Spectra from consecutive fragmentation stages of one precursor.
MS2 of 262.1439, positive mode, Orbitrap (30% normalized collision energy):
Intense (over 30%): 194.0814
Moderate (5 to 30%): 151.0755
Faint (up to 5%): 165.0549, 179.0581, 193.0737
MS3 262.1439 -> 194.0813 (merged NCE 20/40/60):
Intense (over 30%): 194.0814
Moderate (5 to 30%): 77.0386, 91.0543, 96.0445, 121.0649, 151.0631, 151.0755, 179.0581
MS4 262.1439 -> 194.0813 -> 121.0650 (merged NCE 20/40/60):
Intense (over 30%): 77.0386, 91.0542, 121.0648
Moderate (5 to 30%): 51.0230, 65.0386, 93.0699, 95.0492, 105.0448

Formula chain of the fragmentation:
C15H20NO3+ -(C5H8)-> C10H12NO3+ -(C2H3NO2)-> C8H9O+
Precursor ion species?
[M+H]+
Which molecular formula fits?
C15H19NO3
Compound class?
Organoheterocyclic compounds > Isoindoles and derivatives > Isoindolines
Can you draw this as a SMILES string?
COc1c(C)c(OCC=C(C)C)cc2c1CNC2=O
Which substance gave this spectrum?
Zinnimidine
Organism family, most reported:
Pleosporaceae
